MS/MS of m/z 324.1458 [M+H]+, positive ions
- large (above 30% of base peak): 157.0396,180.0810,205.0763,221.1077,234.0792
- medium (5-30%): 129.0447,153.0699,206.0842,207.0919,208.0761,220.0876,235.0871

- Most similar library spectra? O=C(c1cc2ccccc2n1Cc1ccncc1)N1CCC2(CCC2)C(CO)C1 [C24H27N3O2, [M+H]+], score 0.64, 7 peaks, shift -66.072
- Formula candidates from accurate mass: C17H17N5O2 (+0.9 ppm), C14H26FNO2S2 (-1.2 ppm), C15H22N3O3P (-4.2 ppm); 17 CHNOPSFCl formulas within 5 ppm
- Proposed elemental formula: C17H17N5O2
- Functional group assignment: amide; methoxy; benzene ring
- Connectivity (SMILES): COC(C(=O)Nc1cccc(-c2nnnn2C)c1)c1ccccc1
- Which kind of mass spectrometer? Orbitrap ID-X
- Collision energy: NCE 60%
